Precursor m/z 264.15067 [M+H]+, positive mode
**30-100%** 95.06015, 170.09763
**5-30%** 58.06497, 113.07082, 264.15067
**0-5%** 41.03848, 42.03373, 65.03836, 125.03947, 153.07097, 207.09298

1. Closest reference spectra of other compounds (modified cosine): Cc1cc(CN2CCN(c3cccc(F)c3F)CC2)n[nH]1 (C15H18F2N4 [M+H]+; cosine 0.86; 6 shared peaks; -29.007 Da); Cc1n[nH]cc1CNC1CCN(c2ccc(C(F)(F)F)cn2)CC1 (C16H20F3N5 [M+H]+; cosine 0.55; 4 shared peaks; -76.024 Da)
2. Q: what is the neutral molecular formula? C14H18FN3O
3. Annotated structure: Cc1cc(CNC(C)COc2ccc(F)cc2)n[nH]1
4. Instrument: Orbitrap ID-X
5. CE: NCE 20/30/60 merged
